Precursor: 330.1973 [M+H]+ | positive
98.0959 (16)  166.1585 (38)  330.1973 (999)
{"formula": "C19H24FN3O", "fragments": "166.1585 C11H20N+", "smiles": "O=c1c2ccc(F)cc2ncn1CC1CCN(C2CCCC2)CC1", "instrument": "Orbitrap ID-X", "collision_energy": "NCE 20"}
